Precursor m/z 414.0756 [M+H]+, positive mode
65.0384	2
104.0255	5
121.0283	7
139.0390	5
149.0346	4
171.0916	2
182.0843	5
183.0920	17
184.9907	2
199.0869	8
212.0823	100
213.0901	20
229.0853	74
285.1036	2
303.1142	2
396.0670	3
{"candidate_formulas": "C19H15N3O6S (+0.4 ppm), C12H15N9O4S2 (-1.3 ppm), C12H24Cl2F2N3O2PS (+2.7 ppm); 114 CHNOPSFCl formulas within 5 ppm", "formula": "C19H15N3O6S", "fragments": "212.0823 C12H10N3O+, 199.0869 C12H11N2O+, 183.0920 C12H11N2+, 121.0283 C7H5O2+, 104.0255 C7H4O+", "rdbe": "14", "smiles": "Cc1cc([N+](=O)[O-])c(NS(=O)(=O)c2cccc(C(=O)O)c2)cc1-c1cccnc1", "name": "Alofanib", "instrument": "Orbitrap ID-X", "collision_energy": "NCE 45%"}
